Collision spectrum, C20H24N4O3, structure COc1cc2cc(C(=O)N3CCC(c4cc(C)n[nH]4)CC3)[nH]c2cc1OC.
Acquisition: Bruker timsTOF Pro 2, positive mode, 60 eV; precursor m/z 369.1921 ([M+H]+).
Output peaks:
tall (>30%): 149.060 | medium (5-30%): 109.077 [C6H9N2+]; 134.037; 149.108 [C9H13N2+]; 164.119 [C9H14N3+]; 166.135 [C9H16N3+]; 176.071 [C10H10NO2+]; 204.067 [C11H10NO3+]
Ion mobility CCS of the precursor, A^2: 195.5
